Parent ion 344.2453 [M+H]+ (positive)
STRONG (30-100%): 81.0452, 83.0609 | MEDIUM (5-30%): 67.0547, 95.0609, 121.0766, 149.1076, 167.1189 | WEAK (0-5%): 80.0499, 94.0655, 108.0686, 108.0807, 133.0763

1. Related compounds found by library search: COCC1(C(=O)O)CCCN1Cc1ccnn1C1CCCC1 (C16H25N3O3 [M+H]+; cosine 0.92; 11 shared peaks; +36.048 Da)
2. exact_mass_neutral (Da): 343.2372
3. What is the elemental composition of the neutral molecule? C19H29N5O
4. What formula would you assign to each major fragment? 167.1189 C9H15N2O+, 149.1076 C9H13N2+, 121.0766 C7H9N2+, 95.0609 C5H7N2+, 83.0609 C4H7N2+, 81.0452 C4H5N2+, 80.0499 C5H6N+, 67.0547 C5H7+
5. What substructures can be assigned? secondary amine; pyrazole
6. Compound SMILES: Cn1nccc1C1OCCCC1CNCc1ccnn1C1CCCC1
7. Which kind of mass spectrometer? Bruker timsTOF Pro 2
8. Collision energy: 60 eV
9. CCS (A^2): 184.4
